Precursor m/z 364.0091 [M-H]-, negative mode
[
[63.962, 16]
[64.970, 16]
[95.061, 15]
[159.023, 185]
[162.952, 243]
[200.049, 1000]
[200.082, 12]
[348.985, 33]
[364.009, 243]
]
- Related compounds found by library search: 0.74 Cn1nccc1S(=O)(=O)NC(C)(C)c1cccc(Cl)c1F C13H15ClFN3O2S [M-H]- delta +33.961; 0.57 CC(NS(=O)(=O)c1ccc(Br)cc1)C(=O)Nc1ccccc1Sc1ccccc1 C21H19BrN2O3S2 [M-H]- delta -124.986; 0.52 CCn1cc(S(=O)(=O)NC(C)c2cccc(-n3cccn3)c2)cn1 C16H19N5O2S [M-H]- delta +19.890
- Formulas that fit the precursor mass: C13H14Cl2FN3O2S (-1.1 ppm), C11H9F6NO4S (+2.0 ppm), C16H13Cl2N3OS (+2.0 ppm), C8H8ClF4N5O5 (+3.7 ppm), C9H15ClF2N3O4PS (-3.8 ppm); 75 CHNOPSFCl formulas within 5 ppm
- Elemental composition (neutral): C13H14Cl2FN3O2S
- Which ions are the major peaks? 348.985 C12H10Cl2FN3O2S-, 200.049 C7H10N3O2S-, 162.952 C6H2Cl2F-, 159.023 C5H7N2O2S-
- So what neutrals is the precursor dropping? CH3 (a methyl radical) to 348.985
- SMILES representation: Cc1cnn(C)c1S(=O)(=O)NC(C)c1cc(F)c(Cl)cc1Cl
- Name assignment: N-[1-(2,4-dichloro-5-fluorophenyl)ethyl]-1,4-dimethyl-1H-pyrazole-5-sulfonamide
- Instrument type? Orbitrap ID-X
- Collision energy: 30% (normalized)
